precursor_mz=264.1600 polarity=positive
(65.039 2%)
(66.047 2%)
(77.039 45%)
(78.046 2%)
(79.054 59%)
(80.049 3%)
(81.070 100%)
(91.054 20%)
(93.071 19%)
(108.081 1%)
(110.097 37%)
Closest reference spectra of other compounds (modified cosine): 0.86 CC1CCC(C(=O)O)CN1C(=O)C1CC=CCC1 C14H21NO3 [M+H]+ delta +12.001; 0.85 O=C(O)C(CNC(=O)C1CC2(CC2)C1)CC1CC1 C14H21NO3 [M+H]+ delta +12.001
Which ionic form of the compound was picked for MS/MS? [M+H]+
Identify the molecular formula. C15H21NO3
What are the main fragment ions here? 110.097 C7H12N+; 91.054 C7H7+; 81.070 C6H9+; 79.054 C6H7+; 77.039 C6H5+
Connectivity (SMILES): O=C(C1CC2CC2C1)N1CC2CCCC2(C(=O)O)C1
Q: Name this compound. (3aRS,6aRS)-2-[(1R,3r,5S)-bicyclo[3.1.0]hexane-3-carbonyl]-octahydrocyclopenta[c]pyrrole-3a-carboxylic acid
MS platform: Bruker timsTOF Pro 2
CE: 60 eV
Collision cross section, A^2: 158.7
